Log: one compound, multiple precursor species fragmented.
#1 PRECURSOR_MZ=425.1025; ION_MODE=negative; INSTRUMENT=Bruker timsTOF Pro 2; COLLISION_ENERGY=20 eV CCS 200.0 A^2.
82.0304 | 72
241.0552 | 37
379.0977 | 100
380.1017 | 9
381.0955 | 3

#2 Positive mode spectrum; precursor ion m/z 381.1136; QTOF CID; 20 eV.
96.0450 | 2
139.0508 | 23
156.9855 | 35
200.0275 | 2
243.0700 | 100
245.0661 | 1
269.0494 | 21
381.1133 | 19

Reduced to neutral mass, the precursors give 380.1043 from 425.1025 as [M+HCOO]-, 380.1063 from 381.1136 as [M+H]+.
Formula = C17H18ClFN4O3
Fragments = from the [M+HCOO]- precursor, 379.0977 C17H17ClFN4O3-, 241.0552 C11H11ClFN2O-
Smiles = Fc1ccc(C(=O)N2CCN(C(=O)NCc3cc(C)on3)CC2)c(Cl)c1
Name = 4-(2-chloro-4-fluorobenzoyl)-N-[(5-methyl-1,2-oxazol-3-yl)methyl]piperazine-1-carboxamide
